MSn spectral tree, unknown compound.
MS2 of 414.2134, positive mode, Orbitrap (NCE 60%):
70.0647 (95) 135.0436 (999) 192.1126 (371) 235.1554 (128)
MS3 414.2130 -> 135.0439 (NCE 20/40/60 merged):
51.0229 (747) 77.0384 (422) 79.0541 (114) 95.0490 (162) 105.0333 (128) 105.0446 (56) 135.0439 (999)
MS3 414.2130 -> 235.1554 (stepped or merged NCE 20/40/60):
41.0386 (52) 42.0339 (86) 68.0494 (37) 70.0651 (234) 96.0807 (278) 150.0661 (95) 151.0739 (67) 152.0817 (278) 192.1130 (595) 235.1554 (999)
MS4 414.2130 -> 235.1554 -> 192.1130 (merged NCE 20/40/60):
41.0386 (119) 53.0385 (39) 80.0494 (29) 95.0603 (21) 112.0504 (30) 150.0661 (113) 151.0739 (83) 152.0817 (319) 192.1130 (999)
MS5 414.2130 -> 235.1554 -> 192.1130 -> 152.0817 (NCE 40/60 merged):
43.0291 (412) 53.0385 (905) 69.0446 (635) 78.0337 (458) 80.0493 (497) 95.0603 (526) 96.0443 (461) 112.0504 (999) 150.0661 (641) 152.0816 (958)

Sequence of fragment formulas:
C21H28N5O4+ -(C13H21N5O2)-> C8H7O2+
C21H28N5O4+ -(C9H9NO3)-> C12H19N4O+ -(C2H5N)-> C10H14N3O+ -(C3H4)-> C7H10N3O+
adduct: [M+H]+
formula: C21H27N5O4
smiles: Cn1nc(C2CCN(CC(=O)NCc3ccc4c(c3)OCO4)CC2)n(C2CC2)c1=O
